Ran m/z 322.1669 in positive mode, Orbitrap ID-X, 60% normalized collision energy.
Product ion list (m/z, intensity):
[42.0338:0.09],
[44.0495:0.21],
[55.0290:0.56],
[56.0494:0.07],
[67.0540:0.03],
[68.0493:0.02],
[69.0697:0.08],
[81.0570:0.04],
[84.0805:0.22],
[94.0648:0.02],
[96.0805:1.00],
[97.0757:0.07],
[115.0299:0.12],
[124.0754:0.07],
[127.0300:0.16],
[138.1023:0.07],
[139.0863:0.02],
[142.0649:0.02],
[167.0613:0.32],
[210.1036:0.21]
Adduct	[M+H]+
Fragments	167.0613 C8H8FN2O+; 96.0805 C6H10N+; 84.0805 C5H10N+; 55.0290 C2H3N2+; 44.0495 C2H6N+
Diagnostic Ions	84.0805 = tetrahydropyridinium (piperidine type)
Formula	C15H20FN5O2
Rdbe	8
Groups	tertiary amine; piperidine; pyrimidine; aryl fluoride
Smiles	CC(C)c1noc(CN2CCC(Oc3ncc(F)cn3)CC2)n1
